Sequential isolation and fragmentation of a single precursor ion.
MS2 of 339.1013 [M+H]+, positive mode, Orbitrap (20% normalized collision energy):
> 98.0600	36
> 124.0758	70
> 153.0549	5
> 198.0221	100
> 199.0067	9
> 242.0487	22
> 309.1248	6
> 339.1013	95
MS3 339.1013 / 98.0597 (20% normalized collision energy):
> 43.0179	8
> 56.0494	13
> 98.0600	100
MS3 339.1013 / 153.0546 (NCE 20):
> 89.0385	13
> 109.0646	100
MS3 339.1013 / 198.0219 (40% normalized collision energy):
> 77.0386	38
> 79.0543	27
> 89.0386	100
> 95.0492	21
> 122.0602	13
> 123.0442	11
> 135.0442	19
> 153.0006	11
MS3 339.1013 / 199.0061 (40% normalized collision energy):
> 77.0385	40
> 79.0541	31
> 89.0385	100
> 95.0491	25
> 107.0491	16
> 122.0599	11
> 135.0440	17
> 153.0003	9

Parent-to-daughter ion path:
C15H19N2O5S+, minus C10H11NO4S gives C5H8NO+
C15H19N2O5S+, minus C7H11NO2 gives C8H8NO3S+
C15H19N2O5S+, minus C7H12N2O gives C8H7O4S+
Q: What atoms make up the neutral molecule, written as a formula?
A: C15H18N2O5S
Q: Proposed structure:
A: Cc1cc(C(=O)O)ccc1S(=O)(=O)NC(C)c1c(C)noc1C
